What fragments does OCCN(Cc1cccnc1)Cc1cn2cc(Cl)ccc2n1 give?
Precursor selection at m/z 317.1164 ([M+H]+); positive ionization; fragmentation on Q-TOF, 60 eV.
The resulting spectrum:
76.0175: 2; 103.0292: 6; 111.9952: 26; 139.0059: 100; 165.0214: 35
